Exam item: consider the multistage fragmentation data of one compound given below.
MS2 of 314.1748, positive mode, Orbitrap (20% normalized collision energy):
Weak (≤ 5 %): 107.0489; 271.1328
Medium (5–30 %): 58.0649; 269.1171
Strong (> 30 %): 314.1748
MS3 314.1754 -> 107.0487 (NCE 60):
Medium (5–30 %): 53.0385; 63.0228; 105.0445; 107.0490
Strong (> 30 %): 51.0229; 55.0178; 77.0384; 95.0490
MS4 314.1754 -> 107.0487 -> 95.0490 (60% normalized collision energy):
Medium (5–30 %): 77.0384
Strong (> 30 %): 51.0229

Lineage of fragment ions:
C19H24NO3+ -(C12H17NO2)-> C7H7O+ -(C)-> C6H7O+
ADDUCT	[M]+
FORMULA	C19H24NO3+
CLASS	Isoquinolines and derivatives
NP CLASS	Alkaloids; Tyrosine alkaloids; Isoquinoline alkaloids
SMILES	COc1cc2c(cc1O)CC[N+](C)(C)C2Cc1ccc(O)cc1
NAME	Lotusine
REPORTED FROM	Nelumbo nucifera, Magnolia officinalis
